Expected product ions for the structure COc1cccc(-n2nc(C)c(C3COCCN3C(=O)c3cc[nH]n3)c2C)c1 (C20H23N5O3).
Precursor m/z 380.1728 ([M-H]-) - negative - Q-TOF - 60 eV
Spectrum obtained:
strong (>30%): 67.030 111.020 158.061
medium (5-30%): 119.061 136.052 144.045 157.053 172.039 187.063
weak (<5%): 106.040 137.070 142.065 159.069 163.109 172.078 184.039
Collision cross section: 195.9
